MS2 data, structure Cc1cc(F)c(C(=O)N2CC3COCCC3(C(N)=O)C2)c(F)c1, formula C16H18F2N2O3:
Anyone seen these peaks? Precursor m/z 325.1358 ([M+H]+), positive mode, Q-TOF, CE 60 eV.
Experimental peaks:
# high [>30%]
127.036 155.031
# mid [5-30%]
101.020 107.029
# low [<5%]
77.039
Ion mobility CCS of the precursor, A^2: 169.3
